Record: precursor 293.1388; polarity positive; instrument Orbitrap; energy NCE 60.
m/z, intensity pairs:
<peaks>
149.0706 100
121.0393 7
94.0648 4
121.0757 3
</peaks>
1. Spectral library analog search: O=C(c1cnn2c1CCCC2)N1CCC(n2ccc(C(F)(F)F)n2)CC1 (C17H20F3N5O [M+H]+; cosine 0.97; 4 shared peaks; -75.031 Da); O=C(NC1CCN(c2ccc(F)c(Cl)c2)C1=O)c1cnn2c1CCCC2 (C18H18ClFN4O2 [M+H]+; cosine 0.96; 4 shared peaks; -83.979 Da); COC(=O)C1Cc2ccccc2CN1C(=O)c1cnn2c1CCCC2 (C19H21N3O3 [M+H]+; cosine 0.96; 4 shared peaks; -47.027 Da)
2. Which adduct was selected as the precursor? [M+H]+
3. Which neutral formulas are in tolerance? C9H20N6O3S (-0.8 ppm), C14H22F2O2S (+2.3 ppm), C13H21FO6 (-2.4 ppm), C17H16N4O (-3.0 ppm), C11H21ClN4O3 (+4.5 ppm); 12 CHNOPSFCl formulas within 5 ppm
4. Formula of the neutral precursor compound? C17H16N4O
5. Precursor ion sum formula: C17H17N4O+
6. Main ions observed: 149.0706 C8H9N2O+; 121.0757 C7H9N2+; 121.0393 C6H5N2O+
7. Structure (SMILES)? O=C(Nc1cccc2cccnc12)c1cnn2c1CCCC2
